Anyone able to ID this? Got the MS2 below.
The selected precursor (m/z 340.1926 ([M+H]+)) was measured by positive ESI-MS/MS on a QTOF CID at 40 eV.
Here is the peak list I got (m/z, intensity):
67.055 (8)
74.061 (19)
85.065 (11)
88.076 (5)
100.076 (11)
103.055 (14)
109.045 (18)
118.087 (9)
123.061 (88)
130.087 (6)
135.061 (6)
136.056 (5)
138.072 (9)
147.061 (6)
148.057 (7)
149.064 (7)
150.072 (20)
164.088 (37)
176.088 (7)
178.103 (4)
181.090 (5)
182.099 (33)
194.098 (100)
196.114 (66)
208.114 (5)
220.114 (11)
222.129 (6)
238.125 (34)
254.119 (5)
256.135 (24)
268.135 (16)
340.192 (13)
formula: C18H26FNO4
smiles: OC(COC1CCOCC1)CN1CCOC(c2ccccc2F)C1
name: 1-[2-(2-fluorophenyl)morpholin-4-yl]-3-(oxan-4-yloxy)propan-2-ol
